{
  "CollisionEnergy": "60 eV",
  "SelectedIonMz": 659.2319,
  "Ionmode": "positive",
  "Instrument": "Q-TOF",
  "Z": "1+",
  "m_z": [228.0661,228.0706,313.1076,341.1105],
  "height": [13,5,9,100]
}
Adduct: [2M+Na]+
Neutral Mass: 318.1216
Precursor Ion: C32H36N4NaO10+
Fragments: 341.1105 C16H18N2NaO5+; 228.0661 C13H10NO3+
Formula: C16H18N2O5
Rdbe: 9
Groups: carboxylic acid, amide, lactam, benzene ring
Smiles: O=C(NC1CCOC1C(=O)O)c1cccc(N2CCCC2=O)c1
